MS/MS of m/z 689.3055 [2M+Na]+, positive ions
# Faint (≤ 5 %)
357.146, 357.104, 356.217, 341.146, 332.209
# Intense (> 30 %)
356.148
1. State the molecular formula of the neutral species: C18H23NO5
2. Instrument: Bruker timsTOF Pro 2
3. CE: 20/40/60 eV combined
4. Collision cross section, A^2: 258.2
